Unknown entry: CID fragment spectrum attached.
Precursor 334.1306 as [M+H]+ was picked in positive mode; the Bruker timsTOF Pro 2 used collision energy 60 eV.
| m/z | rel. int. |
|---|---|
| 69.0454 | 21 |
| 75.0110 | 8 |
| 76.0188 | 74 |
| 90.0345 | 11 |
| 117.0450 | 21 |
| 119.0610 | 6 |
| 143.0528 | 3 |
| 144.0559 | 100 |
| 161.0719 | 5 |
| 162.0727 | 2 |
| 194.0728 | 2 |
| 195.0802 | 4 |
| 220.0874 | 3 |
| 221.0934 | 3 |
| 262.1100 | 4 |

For [M+H]+ the neutral molecule weighs 334.1306 - 1.0073 = 333.1233.
56 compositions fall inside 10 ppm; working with C18H15N5O2 (+2.2 ppm; RDBE 14).
Observed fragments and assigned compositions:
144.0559 C8H6N3+, loss of C10H10N2O2
117.0450 C7H5N2+, loss of C11H11N3O2
90.0345 C6H4N+, loss of C12H12N4O2
76.0188 C5H2N+, loss of C13H14N4O2
69.0454 C3H5N2+, loss of C15H11N3O2
It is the C18H15N5O2 compound drawn as CC1C(=O)Nc2ccccc2N1C(=O)c1cc(-n2cccn2)ccn1.
